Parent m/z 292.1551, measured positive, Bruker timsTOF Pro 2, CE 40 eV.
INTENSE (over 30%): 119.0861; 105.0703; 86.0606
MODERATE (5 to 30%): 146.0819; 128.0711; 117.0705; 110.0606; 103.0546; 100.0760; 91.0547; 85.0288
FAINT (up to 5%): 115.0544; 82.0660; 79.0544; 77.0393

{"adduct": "[M+H]+", "candidate_formulas": "C9H21N7O2S (+0.3 ppm), C9H18F5N5 (-1.4 ppm), C16H21NO4 (+2.6 ppm), C14H18FN5O (-5.9 ppm), C11H21F4NO3 (+7.1 ppm); 18 CHNOPSFCl formulas within 10 ppm", "formula": "C16H21NO4", "rdbe": "7", "smiles": "Cc1cccc(CCC(=O)N2CCOC(CC(=O)O)C2)c1", "name": "2-{4-[3-(3-methylphenyl)propanoyl]morpholin-2-yl}acetic acid"}
